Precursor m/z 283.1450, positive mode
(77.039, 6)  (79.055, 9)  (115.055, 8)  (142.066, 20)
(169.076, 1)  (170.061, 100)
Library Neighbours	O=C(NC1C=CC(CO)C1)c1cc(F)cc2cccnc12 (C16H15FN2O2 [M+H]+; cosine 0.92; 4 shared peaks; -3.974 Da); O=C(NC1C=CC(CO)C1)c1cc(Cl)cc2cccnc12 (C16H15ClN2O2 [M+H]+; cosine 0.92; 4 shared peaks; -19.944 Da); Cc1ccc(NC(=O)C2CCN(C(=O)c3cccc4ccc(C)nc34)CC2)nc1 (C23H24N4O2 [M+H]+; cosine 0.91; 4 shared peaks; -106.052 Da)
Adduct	[M+H]+
Formula	C17H18N2O2
Fragments	170.061 C11H8NO+; 142.066 C10H8N+; 79.055 C6H7+
Smiles	Cc1ccc2cccc(C(=O)NC3C=CC(CO)C3)c2n1
Instrument	Bruker timsTOF Pro 2
Collision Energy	40 eV
Ccs	167.6
